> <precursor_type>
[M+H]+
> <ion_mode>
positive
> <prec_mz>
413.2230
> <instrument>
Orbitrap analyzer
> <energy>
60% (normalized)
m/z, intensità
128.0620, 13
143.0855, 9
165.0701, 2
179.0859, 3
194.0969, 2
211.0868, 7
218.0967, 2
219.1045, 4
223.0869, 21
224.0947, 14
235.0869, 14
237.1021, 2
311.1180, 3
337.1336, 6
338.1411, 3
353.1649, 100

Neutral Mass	412.2151
Precursor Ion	C27H29N2O2+
Fragments	353.1649 C24H21N2O+; 337.1336 C23H17N2O+; 311.1180 C21H15N2O+; 235.0869 C15H11N2O+; 211.0868 C13H11N2O+; 143.0855 C11H11+; 128.0620 C10H8+
Formula	C27H28N2O2
Rdbe	15
Class	Organoheterocyclic compounds > Benzimidazoles > Phenylbenzimidazoles
Groups	alcohol; benzene ring; imidazole
Smiles	CC(C)Oc1ccc(-n2cnc3cc(C=Cc4ccc(C(C)(C)O)cc4)ccc32)cc1
Name	(E)-LHF-535
